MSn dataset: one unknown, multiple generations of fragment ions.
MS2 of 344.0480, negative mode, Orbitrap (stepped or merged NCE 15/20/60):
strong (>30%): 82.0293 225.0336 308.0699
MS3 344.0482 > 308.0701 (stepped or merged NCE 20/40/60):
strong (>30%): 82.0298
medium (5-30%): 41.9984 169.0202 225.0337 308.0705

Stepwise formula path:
C13H15ClN3O4S- -(ClH)-> C13H14N3O4S-
1. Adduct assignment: [M+Cl]-
2. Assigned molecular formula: C13H15N3O4S
3. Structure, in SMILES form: Cc1cc(C(=O)NCCc2ccc(S(N)(=O)=O)cc2)no1
